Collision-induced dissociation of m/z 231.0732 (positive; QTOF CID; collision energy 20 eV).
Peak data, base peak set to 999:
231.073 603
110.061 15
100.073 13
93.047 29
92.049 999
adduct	[M+H-H2O]+
formula	C13H10F2N2O
fragments	92.049 C6H6N+
smiles	O=C(NCc1ccccn1)c1ccc(F)cc1F
